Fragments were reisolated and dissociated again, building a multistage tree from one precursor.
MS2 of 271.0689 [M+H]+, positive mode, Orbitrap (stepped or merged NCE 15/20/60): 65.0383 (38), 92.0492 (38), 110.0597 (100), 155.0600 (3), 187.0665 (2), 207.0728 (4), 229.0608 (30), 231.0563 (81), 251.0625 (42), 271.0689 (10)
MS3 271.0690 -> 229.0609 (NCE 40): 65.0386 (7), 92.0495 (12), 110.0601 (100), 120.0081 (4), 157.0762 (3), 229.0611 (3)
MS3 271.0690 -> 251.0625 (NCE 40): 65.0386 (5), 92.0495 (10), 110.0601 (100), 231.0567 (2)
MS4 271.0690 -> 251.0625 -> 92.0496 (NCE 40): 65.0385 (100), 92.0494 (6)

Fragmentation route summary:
C12H10F3N2O2+ -(FH)-> C12H9F2N2O2+ -(C6H3F2NO2)-> C6H6N+
Formula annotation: C12H9F3N2O2. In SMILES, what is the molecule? O=C(O)c1cn(Cc2ccccn2)cc1C(F)(F)F.
